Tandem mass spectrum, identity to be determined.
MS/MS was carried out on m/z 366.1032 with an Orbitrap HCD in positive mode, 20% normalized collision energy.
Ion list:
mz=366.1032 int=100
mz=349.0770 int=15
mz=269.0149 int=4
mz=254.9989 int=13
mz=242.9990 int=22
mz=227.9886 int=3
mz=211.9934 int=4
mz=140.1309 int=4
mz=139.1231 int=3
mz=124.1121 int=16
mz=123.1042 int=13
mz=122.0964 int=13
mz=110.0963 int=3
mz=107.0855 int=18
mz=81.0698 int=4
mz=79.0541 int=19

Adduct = [M+H]+
Formula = C17H20ClN3O2S
Smiles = NCC1CN(S(=O)(=O)c2cccc3c(Cl)ccnc23)C2(CCC2)C1
